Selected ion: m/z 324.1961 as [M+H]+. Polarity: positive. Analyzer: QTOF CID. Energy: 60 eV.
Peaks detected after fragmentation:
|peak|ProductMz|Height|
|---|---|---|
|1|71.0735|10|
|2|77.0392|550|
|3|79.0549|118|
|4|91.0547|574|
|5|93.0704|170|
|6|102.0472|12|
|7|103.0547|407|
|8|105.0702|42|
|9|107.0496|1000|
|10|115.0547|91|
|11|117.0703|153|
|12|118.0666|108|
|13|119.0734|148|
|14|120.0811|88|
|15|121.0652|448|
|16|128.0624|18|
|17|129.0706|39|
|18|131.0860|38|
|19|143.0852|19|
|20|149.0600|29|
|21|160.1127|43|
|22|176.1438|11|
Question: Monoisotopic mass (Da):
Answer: 323.1885
Question: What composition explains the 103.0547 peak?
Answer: C8H7+
Question: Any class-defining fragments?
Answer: 91.0547 = benzyl/tropylium; 77.0392 = phenyl
Question: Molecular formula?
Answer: C21H25NO2
Question: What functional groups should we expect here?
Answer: amide, phenol, benzene ring, pyrrolidine
Question: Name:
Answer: 1-(3,3-dimethyl-4-phenylpyrrolidin-1-yl)-3-(3-hydroxyphenyl)propan-1-one
Question: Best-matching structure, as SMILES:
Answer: CC1(C)CN(C(=O)CCc2cccc(O)c2)CC1c1ccccc1
